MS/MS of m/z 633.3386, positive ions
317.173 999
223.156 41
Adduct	[2M+H]+
Formula	C15H20N6O2
Precursor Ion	C30H41N12O4+
Smiles	CCCC1CN(C(=O)c2cn[nH]c2)CCN1C(=O)c1cn[nH]c1
Instrument	Bruker timsTOF Pro 2
Collision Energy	20 eV
Ccs	239.9
